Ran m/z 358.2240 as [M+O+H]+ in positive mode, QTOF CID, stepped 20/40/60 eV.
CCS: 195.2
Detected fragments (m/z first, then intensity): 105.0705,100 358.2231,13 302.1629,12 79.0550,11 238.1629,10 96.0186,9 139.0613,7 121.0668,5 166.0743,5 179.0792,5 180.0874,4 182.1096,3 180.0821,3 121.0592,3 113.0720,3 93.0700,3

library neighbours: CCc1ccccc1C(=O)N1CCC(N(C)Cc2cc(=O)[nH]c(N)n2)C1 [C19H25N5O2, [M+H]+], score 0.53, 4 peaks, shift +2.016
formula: C19H27N5O
precursor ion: C19H28N5O2+
fragments: 180.0874 C7H10N5O+; 139.0613 C5H7N4O+; 105.0705 C8H9+; 96.0186 C3H2N3O+; 79.0550 C6H7+
smiles: N1(Cc2ccccc2C)CCN(C(=O)c2ncn(C(C)(C)C)n2)CC1
